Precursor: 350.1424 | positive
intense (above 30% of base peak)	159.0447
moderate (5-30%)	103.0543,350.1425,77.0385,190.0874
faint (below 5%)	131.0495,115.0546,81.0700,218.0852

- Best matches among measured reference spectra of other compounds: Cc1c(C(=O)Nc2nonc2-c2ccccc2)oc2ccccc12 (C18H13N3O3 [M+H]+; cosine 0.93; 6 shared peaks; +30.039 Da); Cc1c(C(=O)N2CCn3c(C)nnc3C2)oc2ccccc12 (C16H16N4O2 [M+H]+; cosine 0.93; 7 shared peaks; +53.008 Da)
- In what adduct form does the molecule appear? [M+H]+
- What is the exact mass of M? 349.1348
- Formula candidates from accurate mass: C18H23NO4S (+1.0 ppm), C16H25F2NOS2 (+1.6 ppm), C20H25Cl2N (-3.7 ppm), C12H24N5O3PS (+3.9 ppm), C16H26ClFNO2P (-6.4 ppm); 62 CHNOPSFCl formulas within 10 ppm
- What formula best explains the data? C18H23NO4S
- Product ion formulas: 190.0874 C11H12NO2+; 159.0447 C10H7O2+; 131.0495 C9H7O+; 103.0543 C8H7+; 77.0385 C6H5+
- Indicative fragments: 77.0385 = phenyl
- Detected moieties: amide; sulfone; benzene ring; furan
- Name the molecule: N-(2-methanesulfonylcyclohexyl)-N,3-dimethyl-1-benzofuran-2-carboxamide
- Candidate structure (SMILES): Cc1c(C(=O)N(C)C2CCCCC2S(C)(=O)=O)oc2ccccc12
- Instrument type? Bruker timsTOF Pro 2
- Energy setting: 20/40/60 eV combined
- CCS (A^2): 177.9
